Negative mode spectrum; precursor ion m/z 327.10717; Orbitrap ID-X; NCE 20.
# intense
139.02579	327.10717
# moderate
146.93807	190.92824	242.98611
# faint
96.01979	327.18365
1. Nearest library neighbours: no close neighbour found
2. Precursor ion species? [M-H]-
3. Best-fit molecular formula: C14H15F3N4O2
4. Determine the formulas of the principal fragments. 139.02579 C4H3N4O2-; 96.01979 C3H2N3O-
5. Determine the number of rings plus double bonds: 8
6. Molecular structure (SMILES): CC(C)(C(=O)NCc1n[nH]c(=O)[nH]1)c1cccc(C(F)(F)F)c1
